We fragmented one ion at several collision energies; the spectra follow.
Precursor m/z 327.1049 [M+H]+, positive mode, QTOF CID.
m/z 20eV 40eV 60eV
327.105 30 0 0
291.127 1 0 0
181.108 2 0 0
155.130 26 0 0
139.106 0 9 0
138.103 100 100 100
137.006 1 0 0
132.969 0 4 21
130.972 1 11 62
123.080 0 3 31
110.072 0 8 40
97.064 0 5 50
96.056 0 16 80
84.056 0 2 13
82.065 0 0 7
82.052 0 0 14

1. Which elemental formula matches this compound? C14H19ClN4OS
2. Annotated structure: Cc1nnc(C(NC(=O)CCc2ccc(Cl)s2)C(C)C)[nH]1
